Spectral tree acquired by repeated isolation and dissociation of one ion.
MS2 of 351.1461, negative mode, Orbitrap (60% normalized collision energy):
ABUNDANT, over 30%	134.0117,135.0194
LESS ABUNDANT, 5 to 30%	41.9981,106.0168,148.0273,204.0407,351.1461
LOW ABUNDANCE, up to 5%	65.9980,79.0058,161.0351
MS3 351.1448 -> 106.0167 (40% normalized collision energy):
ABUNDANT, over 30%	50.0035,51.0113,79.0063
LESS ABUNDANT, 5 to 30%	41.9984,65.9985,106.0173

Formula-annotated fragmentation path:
C19H19N4O3- -(C14H17N2O2)-> C5H2N2O-
{"adduct": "[M-H]-", "formula": "C19H20N4O3", "smiles": "Cc1cccc(N2CCN(C(=O)c3ccc4oc(=O)[nH]c4n3)CC2)c1C"}
